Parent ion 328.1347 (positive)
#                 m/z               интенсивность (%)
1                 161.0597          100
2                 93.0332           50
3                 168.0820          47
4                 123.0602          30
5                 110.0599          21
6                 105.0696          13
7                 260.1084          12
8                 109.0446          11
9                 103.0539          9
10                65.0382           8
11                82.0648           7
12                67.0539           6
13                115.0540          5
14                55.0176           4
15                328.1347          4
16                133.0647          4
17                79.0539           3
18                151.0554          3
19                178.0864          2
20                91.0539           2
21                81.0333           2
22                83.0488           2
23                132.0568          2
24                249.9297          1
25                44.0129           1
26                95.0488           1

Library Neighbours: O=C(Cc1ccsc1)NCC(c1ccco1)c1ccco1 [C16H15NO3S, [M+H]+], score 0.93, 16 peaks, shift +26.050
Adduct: [M+H]+
Formula: C19H18FNO3
Smiles: c1ccc(C(CNC(=O)CCc2ccccc2F)c2ccco2)o1
Instrument: Orbitrap ID-X
Collision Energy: merged NCE 15/20/60
